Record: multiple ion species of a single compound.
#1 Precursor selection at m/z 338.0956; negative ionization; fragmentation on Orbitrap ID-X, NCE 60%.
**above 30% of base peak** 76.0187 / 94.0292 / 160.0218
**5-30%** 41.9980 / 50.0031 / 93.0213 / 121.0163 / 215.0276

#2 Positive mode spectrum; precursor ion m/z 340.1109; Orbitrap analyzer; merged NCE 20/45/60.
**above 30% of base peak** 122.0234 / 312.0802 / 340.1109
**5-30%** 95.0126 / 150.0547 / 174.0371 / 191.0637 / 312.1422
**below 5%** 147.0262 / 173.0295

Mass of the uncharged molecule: 339.1029 from 338.0956 as [M-H]-, 339.1036 from 340.1109 as [M+H]+.
1. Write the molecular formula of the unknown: C18H17N3O2S
2. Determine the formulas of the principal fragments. from the [M-H]- precursor, 160.0218 C9H6NS-, 94.0292 C5H4NO-, 93.0213 C5H3NO-, 76.0187 C5H2N-, 41.9980 CNO-
3. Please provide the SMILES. CCOc1ccc(C(=O)NCc2cncc(-c3cccs3)c2)cn1
